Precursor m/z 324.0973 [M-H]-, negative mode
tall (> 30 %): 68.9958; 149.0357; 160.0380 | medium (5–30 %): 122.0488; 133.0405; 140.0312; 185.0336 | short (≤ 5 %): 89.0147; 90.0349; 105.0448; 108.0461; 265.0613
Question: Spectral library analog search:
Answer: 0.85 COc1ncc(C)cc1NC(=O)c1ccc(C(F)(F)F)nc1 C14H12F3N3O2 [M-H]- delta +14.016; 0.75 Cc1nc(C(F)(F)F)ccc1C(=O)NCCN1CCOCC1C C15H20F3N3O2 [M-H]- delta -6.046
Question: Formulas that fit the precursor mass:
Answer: C15H14F3N3O2 (+2.4 ppm), C14H19ClF3NO2 (-3.3 ppm), C13H25ClNO2PS (+4.2 ppm), C11H21Cl2N5O2 (-8.2 ppm), C14H16FN3O5 (-8.7 ppm); 59 CHNOPSFCl formulas within 10 ppm
Question: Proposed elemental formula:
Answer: C15H14F3N3O2
Question: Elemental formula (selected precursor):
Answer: C15H13F3N3O2-
Question: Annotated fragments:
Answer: 160.0380 C7H5F3N-, 149.0357 C7H5N2O2-, 68.9958 CF3-
Question: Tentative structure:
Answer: COc1ncc(C)cc1NC(=O)c1ccc(C(F)(F)F)nc1C
Question: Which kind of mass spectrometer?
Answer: Bruker timsTOF Pro 2
Question: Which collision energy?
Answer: 60 eV
Question: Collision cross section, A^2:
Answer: 175.4
